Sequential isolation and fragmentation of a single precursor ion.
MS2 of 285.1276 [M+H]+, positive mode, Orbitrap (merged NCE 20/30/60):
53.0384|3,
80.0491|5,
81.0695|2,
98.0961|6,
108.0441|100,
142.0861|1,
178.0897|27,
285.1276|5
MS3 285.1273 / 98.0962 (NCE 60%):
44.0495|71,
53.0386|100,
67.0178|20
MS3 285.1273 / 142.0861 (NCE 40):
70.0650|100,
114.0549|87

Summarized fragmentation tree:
C13H21N2O3S+, minus C7H9NO3S gives C6H12N+
{"formula": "C13H20N2O3S", "smiles": "Cc1[nH]ccc1C(=O)N1CCCC(S(C)(=O)=O)CC1"}
